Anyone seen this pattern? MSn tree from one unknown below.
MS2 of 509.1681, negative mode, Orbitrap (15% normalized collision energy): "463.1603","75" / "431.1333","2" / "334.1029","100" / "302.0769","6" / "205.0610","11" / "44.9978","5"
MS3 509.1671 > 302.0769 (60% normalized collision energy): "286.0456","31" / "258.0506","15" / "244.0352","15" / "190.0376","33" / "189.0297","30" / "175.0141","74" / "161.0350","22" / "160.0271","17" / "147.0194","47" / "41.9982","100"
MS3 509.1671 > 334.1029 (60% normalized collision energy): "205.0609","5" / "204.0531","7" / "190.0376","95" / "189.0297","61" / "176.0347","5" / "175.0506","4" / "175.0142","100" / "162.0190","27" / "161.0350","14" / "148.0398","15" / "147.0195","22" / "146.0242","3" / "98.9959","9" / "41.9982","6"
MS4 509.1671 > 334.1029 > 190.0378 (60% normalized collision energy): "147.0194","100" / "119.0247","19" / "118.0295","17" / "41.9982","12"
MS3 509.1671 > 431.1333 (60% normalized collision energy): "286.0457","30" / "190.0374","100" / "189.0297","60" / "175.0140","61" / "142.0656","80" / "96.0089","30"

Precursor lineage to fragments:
C25H25N4O8- -(C11H13NO3)-> C14H12N3O5-
C25H25N4O8- -(C10H9NO2)-> C15H16N3O6- -(C6H10NO3)-> C9H6N2O3-
ADDUCT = [M+HCOO]-
FORMULA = C24H24N4O6
SMILES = c1(CC(NC(=O)Cn2cnc3cc(OC)c(OC)cc3c2=O)C(=O)OC)c[nH]c2ccccc12
